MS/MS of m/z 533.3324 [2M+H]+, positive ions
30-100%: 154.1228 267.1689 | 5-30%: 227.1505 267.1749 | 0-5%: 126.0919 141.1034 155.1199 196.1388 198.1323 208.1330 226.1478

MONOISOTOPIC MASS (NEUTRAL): 266.1630
So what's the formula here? C14H22N2O3
Elucidated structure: CC(=O)N1CC(C(=O)N2CCCOC3CCCC32)C1
Which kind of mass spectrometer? Bruker timsTOF Pro 2
CE: 40 eV
CCS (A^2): 243.6
